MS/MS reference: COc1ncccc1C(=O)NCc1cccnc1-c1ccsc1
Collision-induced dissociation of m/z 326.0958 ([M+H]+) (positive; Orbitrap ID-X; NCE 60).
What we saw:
• 80.0491:6 (C5H6N+)
• 96.0441:8 (C5H6NO+)
• 117.0570:2
• 130.0649:34
• 136.0391:34 (C7H6NO2+)
• 141.0571:7
• 147.0261:10
• 173.0294:33 (C10H7NS+)
• 174.0371:100 (C10H8NS+)
